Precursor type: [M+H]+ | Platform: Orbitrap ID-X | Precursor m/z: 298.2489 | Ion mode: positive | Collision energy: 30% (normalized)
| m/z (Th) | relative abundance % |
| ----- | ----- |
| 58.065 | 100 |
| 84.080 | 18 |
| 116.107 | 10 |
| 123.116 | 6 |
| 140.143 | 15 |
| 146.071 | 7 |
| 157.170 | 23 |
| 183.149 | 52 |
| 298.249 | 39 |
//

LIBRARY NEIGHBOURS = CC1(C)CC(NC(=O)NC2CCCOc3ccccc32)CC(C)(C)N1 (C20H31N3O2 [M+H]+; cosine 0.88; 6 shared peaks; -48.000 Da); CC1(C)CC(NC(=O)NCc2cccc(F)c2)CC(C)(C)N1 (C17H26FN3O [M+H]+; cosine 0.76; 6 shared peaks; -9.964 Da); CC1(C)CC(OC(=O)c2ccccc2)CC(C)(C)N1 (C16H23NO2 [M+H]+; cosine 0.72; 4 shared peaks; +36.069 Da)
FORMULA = C16H31N3O2
FRAGMENTS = 183.149 C10H19N2O+, 157.170 C9H21N2+, 140.143 C9H18N+, 123.116 C9H15+, 116.107 C6H14NO+, 84.080 C5H10N+, 58.065 C3H8N+
DIAGNOSTIC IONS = 84.080 = tetrahydropyridinium (piperidine type)
GROUPS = secondary amine, urea, piperidine
SMILES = CC1(C)CC(NC(=O)NC2(C)CCCOC2)CC(C)(C)N1
